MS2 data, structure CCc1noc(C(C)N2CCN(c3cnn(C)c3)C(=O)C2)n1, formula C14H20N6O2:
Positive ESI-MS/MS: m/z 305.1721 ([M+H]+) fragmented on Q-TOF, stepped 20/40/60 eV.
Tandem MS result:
83.0607	3
95.0606	5
108.0559	6
110.0713	5
122.0714	2
124.0510	3
124.0873	4
136.0872	10
138.1038	2
150.1033	5
179.1302	26
207.1249	100
305.1720	5
CCS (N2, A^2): 176.0
